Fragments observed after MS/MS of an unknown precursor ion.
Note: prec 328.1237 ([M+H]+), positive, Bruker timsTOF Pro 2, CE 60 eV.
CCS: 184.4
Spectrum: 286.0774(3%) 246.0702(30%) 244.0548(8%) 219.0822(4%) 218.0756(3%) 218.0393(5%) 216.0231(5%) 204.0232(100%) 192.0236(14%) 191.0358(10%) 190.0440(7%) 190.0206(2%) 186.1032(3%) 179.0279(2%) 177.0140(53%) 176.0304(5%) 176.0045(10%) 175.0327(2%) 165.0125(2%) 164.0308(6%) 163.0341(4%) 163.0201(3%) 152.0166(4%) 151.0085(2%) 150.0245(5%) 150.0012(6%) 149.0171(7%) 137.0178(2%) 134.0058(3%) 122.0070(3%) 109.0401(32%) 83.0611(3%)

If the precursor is [M+H]+, then M = 328.1237 - 1.0073 = 327.1164 Da.
The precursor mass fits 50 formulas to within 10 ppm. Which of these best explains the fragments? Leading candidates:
C13H18FN5O2S -0.3 ppm, 92%
C14H22N3O2PS -1.9 ppm, 95%
C8H19ClFN9S +2.3 ppm, 91%
C16H17N5OS +3.2 ppm, 100%
Chosen: C16H17N5OS. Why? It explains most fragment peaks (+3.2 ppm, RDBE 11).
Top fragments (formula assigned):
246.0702 C12H12N3OS+, loss of C4H6N2
204.0232 C9H6N3OS+, loss of C7H12N2
192.0236 C8H6N3OS+, loss of C8H12N2
177.0140 C8H5N2OS+, loss of C8H13N3
109.0401 C5H5N2O+, loss of C11H13N3S
Structural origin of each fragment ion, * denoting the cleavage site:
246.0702 *C(=O)Nc1ccc2nc(N3CCCC3)sc2c1
177.0140 *C(=O)Nc1ccc2nc(*)sc2c1
109.0401 *C(=O)c1ccnn1C
Compound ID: 1-methyl-N-[2-(pyrrolidin-1-yl)-1,3-benzothiazol-6-yl]-1H-pyrazole-5-carboxamide; molecular formula C16H17N5OS; SMILES Cn1nccc1C(=O)Nc1ccc2nc(N3CCCC3)sc2c1
